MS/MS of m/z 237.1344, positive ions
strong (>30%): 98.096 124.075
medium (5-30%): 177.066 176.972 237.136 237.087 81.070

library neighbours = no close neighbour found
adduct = [M+H-H2O]+
formula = C11H18N4O3
fragments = 124.075 C7H10NO+, 98.096 C6H12N+, 81.070 C6H9+
smiles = Cc1nc(CNC(=O)N2CCCC(C)(O)C2)no1
instrument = Orbitrap ID-X
collision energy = NCE 20
